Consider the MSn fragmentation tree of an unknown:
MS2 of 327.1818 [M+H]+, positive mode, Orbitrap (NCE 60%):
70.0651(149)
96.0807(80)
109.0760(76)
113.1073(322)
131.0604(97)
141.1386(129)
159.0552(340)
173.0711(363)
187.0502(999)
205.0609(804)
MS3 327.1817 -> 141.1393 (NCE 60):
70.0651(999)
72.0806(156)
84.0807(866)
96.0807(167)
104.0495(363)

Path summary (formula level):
C18H23N4O2+ -(C10H6N2O2)-> C8H17N2+
1. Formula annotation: C18H22N4O2
2. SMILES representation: Cc1ccc2c(=O)c(C(=O)N3CCC(N4CCCC4)C3)c[nH]c2n1
